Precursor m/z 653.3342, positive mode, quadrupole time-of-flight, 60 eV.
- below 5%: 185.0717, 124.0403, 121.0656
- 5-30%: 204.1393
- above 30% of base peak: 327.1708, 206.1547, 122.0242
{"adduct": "[2M+H]+", "formula": "C19H22N2O3", "fragments": "327.1708 C19H23N2O3+; 206.1547 C13H20NO+; 122.0242 C6H4NO2+", "diagnostic_ions": "121.0656 = methoxybenzyl", "rdbe": "10", "smiles": "COc1ccc(CC2CCN(C(=O)c3ccc(O)nc3)CC2)cc1", "name": "5-{4-[(4-methoxyphenyl)methyl]piperidine-1-carbonyl}pyridin-2-ol"}
